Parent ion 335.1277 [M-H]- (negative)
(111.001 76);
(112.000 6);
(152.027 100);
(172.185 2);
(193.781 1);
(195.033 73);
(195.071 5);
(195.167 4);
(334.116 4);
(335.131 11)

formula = C16H21ClN4O2
fragments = 195.033 C9H8ClN2O-, 152.027 C8H7ClN-, 111.001 C6H4Cl-
groups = methoxy; urea; benzene ring; pyrazole; aryl chloride
smiles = COCC(NC(=O)NCCc1ccnn1C)c1ccc(Cl)cc1
instrument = Bruker timsTOF Pro 2
collision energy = 20/40/60 eV combined
ccs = 182.9
